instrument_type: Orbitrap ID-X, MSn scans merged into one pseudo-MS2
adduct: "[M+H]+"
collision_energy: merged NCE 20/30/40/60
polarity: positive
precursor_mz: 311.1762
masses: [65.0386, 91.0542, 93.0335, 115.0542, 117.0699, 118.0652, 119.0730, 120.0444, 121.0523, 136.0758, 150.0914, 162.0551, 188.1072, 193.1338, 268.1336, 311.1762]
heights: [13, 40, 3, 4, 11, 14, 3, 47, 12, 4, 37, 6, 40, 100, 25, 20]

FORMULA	C19H22N2O2
SMILES	COc1ccccc1N1CCN(C(=O)Cc2ccccc2)CC1
NAME	PTGR2-IN-1
